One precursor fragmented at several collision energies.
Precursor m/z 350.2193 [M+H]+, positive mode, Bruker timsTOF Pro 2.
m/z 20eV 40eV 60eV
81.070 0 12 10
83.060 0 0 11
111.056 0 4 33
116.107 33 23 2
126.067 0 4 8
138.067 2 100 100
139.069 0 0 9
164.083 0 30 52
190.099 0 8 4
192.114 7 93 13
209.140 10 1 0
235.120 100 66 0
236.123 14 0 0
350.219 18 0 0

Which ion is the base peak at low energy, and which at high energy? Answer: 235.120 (C11H15N4O2+) and 138.067 (C6H8N3O+), respectively.
Q: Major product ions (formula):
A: 235.120 C11H15N4O2+, 192.114 C10H14N3O+, 164.083 C8H10N3O+, 138.067 C6H8N3O+, 116.107 C6H14NO+, 111.056 C5H7N2O+, 83.060 C4H7N2+, 81.070 C6H9+
Q: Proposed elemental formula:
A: C17H27N5O3
Q: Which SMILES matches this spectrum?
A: Cn1ccnc(N2CCC(NC(=O)NCCC3CCCO3)CC2)c1=O
Q: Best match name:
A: 1-[1-(4-methyl-3-oxo-3,4-dihydropyrazin-2-yl)piperidin-4-yl]-3-[2-(oxolan-2-yl)ethyl]urea
